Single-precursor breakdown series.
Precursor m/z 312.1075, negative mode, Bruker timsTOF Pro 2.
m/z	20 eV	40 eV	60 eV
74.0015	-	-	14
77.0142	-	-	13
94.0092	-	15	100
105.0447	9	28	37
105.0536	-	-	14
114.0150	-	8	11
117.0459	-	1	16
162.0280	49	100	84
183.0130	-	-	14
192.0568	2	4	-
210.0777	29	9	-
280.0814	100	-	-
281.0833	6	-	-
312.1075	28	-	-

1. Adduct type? [M-H]-
2. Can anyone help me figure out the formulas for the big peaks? 280.0814 C12H9F3N5-; 210.0777 C11H8N5-; 162.0280 C5H3F3N3-; 117.0459 C7H5N2-; 114.0150 C5H2F2N-; 105.0447 C6H5N2-; 77.0142 C4HN2-
3. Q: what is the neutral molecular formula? C13H14F3N5O
4. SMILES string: COC1CC(c2ncc[nH]2)N(c2ccc(C(F)(F)F)nn2)C1
